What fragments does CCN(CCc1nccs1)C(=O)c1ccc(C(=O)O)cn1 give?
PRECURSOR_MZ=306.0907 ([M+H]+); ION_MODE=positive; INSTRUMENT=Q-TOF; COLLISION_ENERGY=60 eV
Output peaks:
peak_mz	Int.
78.034	8.0
94.029	5.5
95.013	2.5
112.022	100.0
122.024	50.6
140.034	3.8
149.035	7.4
CCS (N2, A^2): 170.1
